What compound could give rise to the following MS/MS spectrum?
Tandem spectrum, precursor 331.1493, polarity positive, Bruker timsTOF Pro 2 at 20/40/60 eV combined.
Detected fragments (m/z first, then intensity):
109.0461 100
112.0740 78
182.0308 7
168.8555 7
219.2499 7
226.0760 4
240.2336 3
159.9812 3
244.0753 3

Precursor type [M+NH4]+; M(neutral) = 331.1493 - 18.0338 = 313.1155 Da.
Elemental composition C15H20FNO3S (+2.2 ppm, RDBE 6), picked from 38 formulas within 10 ppm.
Assigned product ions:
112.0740 C6H10NO+, loss of C9H14FNO2S
109.0461 C7H6F+, loss of C8H18N2O3S; fluorobenzyl
Interpreted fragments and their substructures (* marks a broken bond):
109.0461 *c1ccc(F)c(C)c1
Identified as Cc1cc(S(=O)(=O)N(CC2CCOC2)C2CC2)ccc1F (molecular formula C15H20FNO3S).
